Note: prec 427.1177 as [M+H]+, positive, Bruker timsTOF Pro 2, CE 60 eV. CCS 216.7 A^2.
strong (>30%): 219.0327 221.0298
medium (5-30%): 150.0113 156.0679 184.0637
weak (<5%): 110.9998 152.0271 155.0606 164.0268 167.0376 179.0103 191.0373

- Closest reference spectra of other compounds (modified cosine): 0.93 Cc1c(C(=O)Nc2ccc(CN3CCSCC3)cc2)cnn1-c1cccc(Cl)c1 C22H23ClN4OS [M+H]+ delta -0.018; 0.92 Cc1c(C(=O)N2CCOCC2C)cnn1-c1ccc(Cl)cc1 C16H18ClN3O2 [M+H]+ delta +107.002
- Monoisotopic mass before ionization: 426.1095
- So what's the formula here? C21H19ClN4O4
- Any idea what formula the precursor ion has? C21H20ClN4O4+
- Double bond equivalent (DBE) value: 14
- Identity: methyl 2-({4-[1-(3-chlorophenyl)-5-methyl-1H-pyrazole-4-amido]phenyl}formamido)acetate
- SMILES: COC(=O)CNC(=O)c1ccc(NC(=O)c2cnn(-c3cccc(Cl)c3)c2C)cc1
